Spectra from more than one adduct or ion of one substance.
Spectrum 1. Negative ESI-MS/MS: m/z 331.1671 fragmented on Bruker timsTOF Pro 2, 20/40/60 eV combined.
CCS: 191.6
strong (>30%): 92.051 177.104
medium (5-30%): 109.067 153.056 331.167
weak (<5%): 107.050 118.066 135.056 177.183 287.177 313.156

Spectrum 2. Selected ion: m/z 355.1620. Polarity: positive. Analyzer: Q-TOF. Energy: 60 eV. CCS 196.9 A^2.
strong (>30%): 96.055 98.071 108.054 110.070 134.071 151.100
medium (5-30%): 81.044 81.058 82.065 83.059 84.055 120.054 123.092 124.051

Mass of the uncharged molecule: 332.1744 from 331.1671 as [M-H]-, 332.1728 from 355.1620 as [M+Na]+.
1. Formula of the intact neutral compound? C18H24N2O4
2. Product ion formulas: from the [M-H]- precursor, 177.104 C10H13N2O-, 153.056 C8H9O3-, 109.067 C7H9O-, 92.051 C6H6N-
3. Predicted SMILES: CC(C)NC(=O)c1ccc(NC(=O)CC2(C(=O)O)CCCC2)cc1
